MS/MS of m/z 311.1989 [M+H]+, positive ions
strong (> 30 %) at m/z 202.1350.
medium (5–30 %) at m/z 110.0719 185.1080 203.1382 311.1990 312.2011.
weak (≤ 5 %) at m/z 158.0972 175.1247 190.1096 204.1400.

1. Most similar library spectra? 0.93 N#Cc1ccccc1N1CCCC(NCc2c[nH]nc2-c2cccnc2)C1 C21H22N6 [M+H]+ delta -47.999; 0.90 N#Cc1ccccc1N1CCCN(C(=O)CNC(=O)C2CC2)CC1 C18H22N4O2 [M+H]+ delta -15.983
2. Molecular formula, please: C17H22N6
3. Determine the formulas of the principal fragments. 202.1350 C12H16N3+; 185.1080 C12H13N2+; 110.0719 C5H8N3+
4. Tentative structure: Cc1ccc(C)c(-n2ncc(NC(C)c3cnn(C)n3)c2C)c1
5. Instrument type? Bruker timsTOF Pro 2
6. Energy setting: 20 eV
7. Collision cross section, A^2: 173.0
